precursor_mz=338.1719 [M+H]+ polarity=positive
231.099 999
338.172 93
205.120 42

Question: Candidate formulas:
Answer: C22H21F2N (+1.2 ppm), C17H19N7O (-1.4 ppm), C15H28ClNO5 (-2.9 ppm); 17 CHNOPSFCl formulas within 5 ppm
Question: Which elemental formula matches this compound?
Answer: C17H19N7O
Question: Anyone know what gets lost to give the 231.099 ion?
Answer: C7H9N
Question: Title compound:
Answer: 1-(2-((6-(1H-pyrazol-1-yl)pyridazin-3-yl)amino)ethyl)-3-(p-tolyl)urea
Question: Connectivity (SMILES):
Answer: Cc1ccc(NC(=O)NCCNc2ccc(-n3cccn3)nn2)cc1
Question: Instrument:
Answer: Orbitrap ID-X
Question: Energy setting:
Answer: NCE 15%
